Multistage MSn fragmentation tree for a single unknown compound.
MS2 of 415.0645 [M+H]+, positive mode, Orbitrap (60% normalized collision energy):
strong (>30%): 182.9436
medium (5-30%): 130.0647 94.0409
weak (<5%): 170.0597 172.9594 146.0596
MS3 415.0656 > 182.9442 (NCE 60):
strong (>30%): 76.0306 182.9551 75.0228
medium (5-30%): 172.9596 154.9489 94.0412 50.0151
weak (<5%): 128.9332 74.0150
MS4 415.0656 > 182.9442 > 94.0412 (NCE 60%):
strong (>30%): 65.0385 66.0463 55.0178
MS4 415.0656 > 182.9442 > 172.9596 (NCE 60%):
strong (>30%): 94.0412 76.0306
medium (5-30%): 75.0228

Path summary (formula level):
C20H20BrN2O3+ -(C13H16N2O2)-> C7H4BrO+
Q: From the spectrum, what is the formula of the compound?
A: C20H19BrN2O3
Q: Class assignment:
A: Benzene and substituted derivatives
Q: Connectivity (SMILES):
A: CCOC(=O)C(Cc1c[nH]c2ccccc12)NC(=O)c1ccccc1Br
